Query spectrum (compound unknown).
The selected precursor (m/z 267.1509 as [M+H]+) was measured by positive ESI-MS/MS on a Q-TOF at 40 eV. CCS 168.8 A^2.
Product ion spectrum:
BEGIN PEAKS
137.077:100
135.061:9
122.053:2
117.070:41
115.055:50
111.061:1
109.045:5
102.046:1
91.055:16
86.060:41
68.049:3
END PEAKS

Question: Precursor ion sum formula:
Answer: C14H20FN2O2+
Question: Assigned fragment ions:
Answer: 137.077 C9H10F+, 115.055 C9H7+, 86.060 C4H8NO+
Question: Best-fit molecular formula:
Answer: C14H19FN2O2
Question: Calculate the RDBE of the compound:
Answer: 6
Question: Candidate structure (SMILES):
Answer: Cc1ccc(C(C)NC(=O)C2CC(O)CN2)cc1F
